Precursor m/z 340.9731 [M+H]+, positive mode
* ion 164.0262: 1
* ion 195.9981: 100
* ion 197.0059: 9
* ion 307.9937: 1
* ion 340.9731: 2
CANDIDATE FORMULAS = C7H9ClF3N2O4PS (-0.9 ppm), C14H10Cl2N2S2 (-1.2 ppm), C10H8ClF2N2O3PS (+2.5 ppm); 50 CHNOPSFCl formulas within 5 ppm
FORMULA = C14H10Cl2N2S2
FRAGMENTS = 197.0059 C9H8ClNS+, 195.9981 C9H7ClNS+
SMILES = Clc1ccc(SCC#CCSc2ccc(Cl)cn2)nc1
INSTRUMENT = Orbitrap ID-X
COLLISION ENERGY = NCE 20%
